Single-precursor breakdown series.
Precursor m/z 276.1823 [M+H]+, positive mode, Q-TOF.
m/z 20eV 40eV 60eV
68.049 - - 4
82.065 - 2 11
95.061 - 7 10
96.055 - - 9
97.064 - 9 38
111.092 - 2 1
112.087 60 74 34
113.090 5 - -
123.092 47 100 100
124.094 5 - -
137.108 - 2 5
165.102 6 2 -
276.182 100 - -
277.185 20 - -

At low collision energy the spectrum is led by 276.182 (C14H22N5O+); at high energy, 123.092 (C7H11N2+) takes over.
1. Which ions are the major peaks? 123.092 C7H11N2+, 112.087 C5H10N3+, 95.061 C5H7N2+
2. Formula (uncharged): C14H21N5O
3. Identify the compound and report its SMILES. Cc1cc(NC(=O)CCc2c(C)nn(C)c2C)n(C)n1
